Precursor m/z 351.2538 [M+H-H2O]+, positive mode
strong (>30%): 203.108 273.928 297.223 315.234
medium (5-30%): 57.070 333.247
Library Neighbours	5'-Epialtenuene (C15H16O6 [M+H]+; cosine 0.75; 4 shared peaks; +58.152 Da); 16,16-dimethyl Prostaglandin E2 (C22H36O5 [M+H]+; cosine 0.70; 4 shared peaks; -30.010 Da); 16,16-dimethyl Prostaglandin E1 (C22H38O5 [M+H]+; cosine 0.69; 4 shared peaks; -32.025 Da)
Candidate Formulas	C22H40S2 (-0.1 ppm), C12H30F2N10O (-0.3 ppm), C21H36O5 (+2.2 ppm); 12 CHNOPSFCl formulas within 5 ppm
Formula	C21H36O5
Precursor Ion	C21H35O4+
Fragments	315.234 C21H31O2+, 297.223 C21H29O+, 203.108 C13H15O2+, 57.070 C4H9+
Class	Eicosanoids
Smiles	CCCCCC(C)(O)C=CC1C(O)CC(O)C1CC=CCCCC(=O)O
Name	Carboprost
Instrument	Orbitrap ID-X
Collision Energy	NCE 20%
